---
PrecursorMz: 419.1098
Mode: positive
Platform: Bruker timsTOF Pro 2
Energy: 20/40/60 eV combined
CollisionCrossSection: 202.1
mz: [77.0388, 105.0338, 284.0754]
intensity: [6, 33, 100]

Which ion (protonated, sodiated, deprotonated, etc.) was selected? [M+H]+. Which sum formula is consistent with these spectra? C20H22N2O4S2. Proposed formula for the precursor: C20H23N2O4S2+. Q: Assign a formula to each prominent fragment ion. 284.0754 C16H14NO2S+, 105.0338 C7H5O+, 77.0388 C6H5+. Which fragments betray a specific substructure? 105.0338 = benzoyl; 77.0388 = phenyl. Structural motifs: amide; sulfone; benzene ring; thiophene. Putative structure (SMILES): N(C(=O)c1c(NC(=O)c2ccccc2)sc2c1CCCC2)C1CCS(=O)(=O)C1.
